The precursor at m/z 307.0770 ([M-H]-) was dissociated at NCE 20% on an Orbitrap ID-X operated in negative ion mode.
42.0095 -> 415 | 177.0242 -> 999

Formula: C15H12N6S
Groups: thioether; benzene ring; imidazole
Smiles: C(Sc1nnnn1-c1ccccc1)c1nc2ccccc2[nH]1
